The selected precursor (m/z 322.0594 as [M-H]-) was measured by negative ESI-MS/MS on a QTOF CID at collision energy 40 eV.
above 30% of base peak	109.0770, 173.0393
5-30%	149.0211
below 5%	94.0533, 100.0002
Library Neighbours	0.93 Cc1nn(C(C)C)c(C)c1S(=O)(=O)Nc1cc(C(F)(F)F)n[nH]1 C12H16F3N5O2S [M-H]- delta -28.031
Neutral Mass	323.0664
Formula	C10H12F3N5O2S
Precursor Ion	C10H11F3N5O2S-
Fragments	173.0393 C6H9N2O2S-; 109.0770 C6H9N2-
Smiles	Cc1nn(C)c(C)c1S(=O)(=O)Nc1cc(C(F)(F)F)n[nH]1
